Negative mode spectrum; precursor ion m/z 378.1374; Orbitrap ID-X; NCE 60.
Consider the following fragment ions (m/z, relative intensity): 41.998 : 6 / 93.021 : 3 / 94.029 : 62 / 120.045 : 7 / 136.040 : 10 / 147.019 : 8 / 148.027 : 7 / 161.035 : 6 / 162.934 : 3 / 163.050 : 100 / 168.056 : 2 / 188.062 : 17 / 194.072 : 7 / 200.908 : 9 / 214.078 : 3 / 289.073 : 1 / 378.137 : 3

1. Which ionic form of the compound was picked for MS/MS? [M-H]-
2. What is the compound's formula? C20H18FN5O2
3. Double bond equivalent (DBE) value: 14
4. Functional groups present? amide, benzene ring, pyridine, piperazine, pyrimidine, aryl fluoride
5. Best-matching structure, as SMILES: O=C(c1cncc(O)c1)N1CCN(c2ncnc(-c3ccccc3)c2F)CC1
